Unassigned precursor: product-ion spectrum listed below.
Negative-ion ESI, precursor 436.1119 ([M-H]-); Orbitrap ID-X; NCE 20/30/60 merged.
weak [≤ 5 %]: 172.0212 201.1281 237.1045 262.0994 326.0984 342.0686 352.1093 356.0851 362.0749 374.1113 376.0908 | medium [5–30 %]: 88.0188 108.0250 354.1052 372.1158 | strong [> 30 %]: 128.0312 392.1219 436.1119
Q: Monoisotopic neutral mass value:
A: 437.1205
Q: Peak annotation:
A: 392.1219 C21H21ClF2NO2-; 372.1158 C21H20ClFNO2-; 128.0312 C6H4F2N-
Q: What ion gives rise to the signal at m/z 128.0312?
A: C6H4F2N-
Q: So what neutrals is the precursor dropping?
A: CO2 (carbon dioxide) to 392.1219
Q: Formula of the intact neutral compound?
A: C22H22ClF2NO4
Q: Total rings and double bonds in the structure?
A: 11
Q: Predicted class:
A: Benzenoids > Benzene and substituted derivatives > Anilides
Q: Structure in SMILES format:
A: CC1(C)CCC(C)(C)c2c1cc(C(=O)Nc1cc(F)c(C(=O)O)c(F)c1)c(O)c2Cl
